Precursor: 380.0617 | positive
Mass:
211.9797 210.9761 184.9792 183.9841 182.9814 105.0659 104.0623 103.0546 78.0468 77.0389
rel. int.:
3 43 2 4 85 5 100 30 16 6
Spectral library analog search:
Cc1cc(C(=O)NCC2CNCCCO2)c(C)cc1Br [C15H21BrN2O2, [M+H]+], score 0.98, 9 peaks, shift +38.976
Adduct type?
[M+H]+
Assigned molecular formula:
C16H18BrN3O3
What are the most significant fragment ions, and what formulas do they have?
210.9761 C9H8BrO+; 182.9814 C8H8Br+; 104.0623 C8H8+; 103.0546 C8H7+; 77.0389 C6H5+
Rings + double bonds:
9
Top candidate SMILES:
Cc1cc(C)c(Br)c(C(=O)N2CC(O)CC2c2nc(C)no2)c1
Which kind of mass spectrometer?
Bruker timsTOF Pro 2
Which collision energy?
60 eV
